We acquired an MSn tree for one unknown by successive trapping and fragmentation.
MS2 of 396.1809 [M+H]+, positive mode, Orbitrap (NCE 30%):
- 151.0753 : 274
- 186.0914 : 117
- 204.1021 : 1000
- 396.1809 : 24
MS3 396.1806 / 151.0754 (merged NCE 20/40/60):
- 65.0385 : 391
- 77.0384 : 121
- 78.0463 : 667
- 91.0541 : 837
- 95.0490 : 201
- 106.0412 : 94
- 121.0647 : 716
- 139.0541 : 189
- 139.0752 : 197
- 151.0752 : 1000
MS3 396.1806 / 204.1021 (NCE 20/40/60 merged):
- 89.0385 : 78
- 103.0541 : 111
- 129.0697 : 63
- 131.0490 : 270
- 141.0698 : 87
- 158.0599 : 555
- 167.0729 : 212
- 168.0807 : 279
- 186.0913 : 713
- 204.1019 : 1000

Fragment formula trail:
C23H26NO5+, minus C14H15NO3 gives C9H11O2+
C23H26NO5+, minus C11H12O3 gives C12H14NO2+
Identify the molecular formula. C23H25NO5
Assigned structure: COc1ccc(CCC(=O)N2CCCC3(C2)OC(=O)c2ccccc23)c(OC)c1
